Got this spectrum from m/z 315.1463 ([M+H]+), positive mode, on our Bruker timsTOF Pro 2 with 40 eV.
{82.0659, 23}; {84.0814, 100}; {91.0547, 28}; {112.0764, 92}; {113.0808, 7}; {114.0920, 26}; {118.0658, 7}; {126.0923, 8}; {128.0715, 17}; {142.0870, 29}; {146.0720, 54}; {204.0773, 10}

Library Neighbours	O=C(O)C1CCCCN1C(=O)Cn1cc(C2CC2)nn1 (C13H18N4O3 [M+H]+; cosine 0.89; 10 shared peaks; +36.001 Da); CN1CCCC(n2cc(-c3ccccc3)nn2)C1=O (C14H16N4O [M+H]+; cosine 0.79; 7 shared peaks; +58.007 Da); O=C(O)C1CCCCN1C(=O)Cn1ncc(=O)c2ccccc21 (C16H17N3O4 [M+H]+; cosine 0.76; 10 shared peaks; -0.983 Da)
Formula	C16H18N4O3
Fragments	204.0773 C10H10N3O2+; 146.0720 C8H8N3+; 142.0870 C7H12NO2+; 128.0715 C6H10NO2+; 114.0920 C6H12NO+; 112.0764 C6H10NO+; 84.0814 C5H10N+; 82.0659 C5H8N+
Diagnostic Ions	84.0814 = tetrahydropyridinium (piperidine type)
Groups	carboxylic acid; amide; benzene ring; piperidine
Smiles	c1ccccc1-c1cn(CC(=O)N2CCCCC2C(=O)O)nn1
